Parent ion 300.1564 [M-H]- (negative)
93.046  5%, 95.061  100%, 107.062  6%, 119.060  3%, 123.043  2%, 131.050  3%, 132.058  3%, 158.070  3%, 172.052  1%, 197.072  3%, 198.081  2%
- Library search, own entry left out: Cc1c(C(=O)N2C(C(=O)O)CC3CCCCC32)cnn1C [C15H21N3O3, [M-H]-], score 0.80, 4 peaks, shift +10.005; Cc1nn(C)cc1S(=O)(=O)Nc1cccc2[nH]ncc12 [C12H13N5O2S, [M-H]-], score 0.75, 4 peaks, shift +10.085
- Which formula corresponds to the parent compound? C14H19N7O
- Which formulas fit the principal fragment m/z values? 119.060 C7H7N2-; 107.062 C6H7N2-; 95.061 C5H7N2-; 93.046 C5H5N2-
- Can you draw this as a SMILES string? O=C(NCc1nnnn1CC1CC1)C1CCc2cncn2C1
- Which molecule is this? N-{[1-(cyclopropylmethyl)-1H-1,2,3,4-tetrazol-5-yl]methyl}-5H,6H,7H,8H-imidazo[1,5-a]pyridine-6-carboxamide
- MS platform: Bruker timsTOF Pro 2
- Energy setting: 60 eV
- CCS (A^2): 172.7
